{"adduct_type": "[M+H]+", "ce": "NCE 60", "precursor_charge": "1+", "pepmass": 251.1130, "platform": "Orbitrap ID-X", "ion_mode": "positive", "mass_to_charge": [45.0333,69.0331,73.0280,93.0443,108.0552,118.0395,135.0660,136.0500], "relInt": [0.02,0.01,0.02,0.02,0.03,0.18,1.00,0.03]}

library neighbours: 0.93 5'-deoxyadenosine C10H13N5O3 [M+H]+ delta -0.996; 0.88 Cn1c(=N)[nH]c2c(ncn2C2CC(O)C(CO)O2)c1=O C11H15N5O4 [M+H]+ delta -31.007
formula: C11H14N4O3
smiles: Nc1ncnc2c1ccn2C1CC(O)C(CO)O1
name: 2'-Deoxytubercidin
